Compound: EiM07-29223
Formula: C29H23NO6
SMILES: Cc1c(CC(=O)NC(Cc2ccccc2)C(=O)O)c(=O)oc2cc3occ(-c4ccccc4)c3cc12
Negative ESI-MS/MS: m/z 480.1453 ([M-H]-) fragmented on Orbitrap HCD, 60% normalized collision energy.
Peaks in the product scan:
mz,intensity,formula
72.0084,30,C2H2NO2-
82.0290,79,C4H4NO-
91.0545,5,C7H7-
116.0497,7,C8H6N-
117.0337,36,
118.0653,29,C8H8N-
147.0440,100,C9H7O2-
164.0704,61,C9H10NO2-
200.0702,5,
247.0747,44,C17H11O2-
261.0903,18,C18H13O2-
289.0852,18,C19H13O3-
